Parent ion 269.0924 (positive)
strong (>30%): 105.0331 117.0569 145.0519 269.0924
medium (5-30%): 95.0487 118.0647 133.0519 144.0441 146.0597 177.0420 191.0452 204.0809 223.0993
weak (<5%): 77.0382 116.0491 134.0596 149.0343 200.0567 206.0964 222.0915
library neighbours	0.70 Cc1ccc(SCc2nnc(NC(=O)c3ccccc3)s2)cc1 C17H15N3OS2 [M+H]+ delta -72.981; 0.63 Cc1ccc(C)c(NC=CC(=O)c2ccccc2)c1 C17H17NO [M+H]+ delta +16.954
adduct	[M+H]+
candidate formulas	C7H14ClFN6O2 (+0.2 ppm), C15H12N2O3 (+1.2 ppm), C8H12N8OS (-1.3 ppm), C11H16F3O2P (+4.2 ppm); 15 CHNOPSFCl formulas within 5 ppm
formula	C15H12N2O3
fragments	223.0993 C15H13NO+, 191.0452 C9H7N2O3+, 146.0597 C9H8NO+, 145.0519 C9H7NO+, 144.0441 C9H6NO+, 118.0647 C8H8N+, 117.0569 C8H7N+, 105.0331 C7H5O+
diagnostic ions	105.0331 = benzoyl, 77.0382 = phenyl
groups	ketone; aniline nitrogen; nitro; benzene ring
smiles	O=C(C=CNc1cccc([N+](=O)[O-])c1)c1ccccc1
instrument	Orbitrap ID-X
collision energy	stepped or merged NCE 20/45/60
